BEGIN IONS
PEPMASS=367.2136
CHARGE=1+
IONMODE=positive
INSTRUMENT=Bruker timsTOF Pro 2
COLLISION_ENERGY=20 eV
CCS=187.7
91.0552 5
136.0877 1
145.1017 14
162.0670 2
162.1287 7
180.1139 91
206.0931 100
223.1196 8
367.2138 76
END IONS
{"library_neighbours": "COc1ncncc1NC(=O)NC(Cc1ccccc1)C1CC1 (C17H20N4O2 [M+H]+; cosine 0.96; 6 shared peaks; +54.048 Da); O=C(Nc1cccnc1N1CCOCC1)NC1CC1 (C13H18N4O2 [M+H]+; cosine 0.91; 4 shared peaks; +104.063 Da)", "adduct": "[M+H]+", "formula": "C21H26N4O2", "diagnostic_ions": "91.0552 = benzyl/tropylium", "rdbe": "11", "groups": "urea; benzene ring; pyridine; morpholine", "smiles": "O=C(Nc1cccnc1N1CCOCC1)NC(Cc1ccccc1)C1CC1"}
